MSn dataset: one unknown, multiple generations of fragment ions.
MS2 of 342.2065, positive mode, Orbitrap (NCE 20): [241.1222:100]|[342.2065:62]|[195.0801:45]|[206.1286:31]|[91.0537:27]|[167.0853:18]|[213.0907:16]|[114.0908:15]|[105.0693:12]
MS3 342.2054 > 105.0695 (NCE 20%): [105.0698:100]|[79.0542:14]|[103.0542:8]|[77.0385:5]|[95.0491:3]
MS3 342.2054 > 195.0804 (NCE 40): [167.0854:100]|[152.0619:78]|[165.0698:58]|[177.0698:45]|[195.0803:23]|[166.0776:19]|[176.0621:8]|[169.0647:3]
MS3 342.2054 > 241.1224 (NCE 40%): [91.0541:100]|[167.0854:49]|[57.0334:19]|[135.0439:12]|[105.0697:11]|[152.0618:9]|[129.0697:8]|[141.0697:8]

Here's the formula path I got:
C21H28NO3+ -(C13H19NO3)-> C8H9+
C21H28NO3+ -(C7H17NO2)-> C14H11O+
C21H28NO3+ -(C5H11NO)-> C16H17O2+
1. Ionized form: [M+H]+
2. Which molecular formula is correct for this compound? C21H27NO3
3. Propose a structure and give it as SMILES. CCOc1cccc(CNCC2CCCO2)c1OCc1ccccc1
